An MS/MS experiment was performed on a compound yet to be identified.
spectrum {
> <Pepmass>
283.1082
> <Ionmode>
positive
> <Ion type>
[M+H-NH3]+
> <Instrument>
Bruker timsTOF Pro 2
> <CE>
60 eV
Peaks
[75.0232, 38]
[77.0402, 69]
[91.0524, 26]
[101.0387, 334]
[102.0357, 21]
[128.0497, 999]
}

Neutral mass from [M+H-NH3]+: 283.1082 + 16.0193 = 299.1275 Da.
Taking C16H17N3O3 from the 32 candidates at 10 ppm (+1.6 ppm error, RDBE 10).
Proposed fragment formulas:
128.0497 C9H6N+, loss of C7H9NO3
77.0402 C6H5+, loss of C10H10N2O3; phenyl
75.0232 C6H3+, loss of C10H12N2O3
Possible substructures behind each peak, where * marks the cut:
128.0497 *c1nccc2ccccc12
Verdict: (2S,4S)-1-(isoquinoline-1-carbonyl)-4-methoxypyrrolidine-2-carboxamide, formula C16H17N3O3, SMILES COC1CC(C(N)=O)N(C(=O)c2nccc3ccccc23)C1.
